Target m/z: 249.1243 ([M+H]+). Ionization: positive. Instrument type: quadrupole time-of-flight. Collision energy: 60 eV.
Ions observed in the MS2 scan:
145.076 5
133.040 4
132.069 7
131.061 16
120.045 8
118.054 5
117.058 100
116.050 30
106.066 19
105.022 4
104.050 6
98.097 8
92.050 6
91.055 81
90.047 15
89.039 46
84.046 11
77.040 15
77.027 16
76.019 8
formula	C13H16N2O3
groups	carboxylic acid, amide, pyridine
name	4-[cyclopropyl(propan-2-yl)carbamoyl]pyridine-2-carboxylic acid
smiles	CC(C)N(C(=O)c1ccnc(C(=O)O)c1)C1CC1
